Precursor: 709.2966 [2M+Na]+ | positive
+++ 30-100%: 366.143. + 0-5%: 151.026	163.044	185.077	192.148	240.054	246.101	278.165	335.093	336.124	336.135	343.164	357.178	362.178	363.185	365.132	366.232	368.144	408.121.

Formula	C18H21N3O4
Precursor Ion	C36H42N6NaO8+
Fragments	366.143 C18H21N3NaO4+
Smiles	Cc1nn(C)cc1C1OCCC1NC(=O)c1cccc2c1OCCO2
Instrument	Bruker timsTOF Pro 2
Collision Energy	60 eV
Ccs	256.6
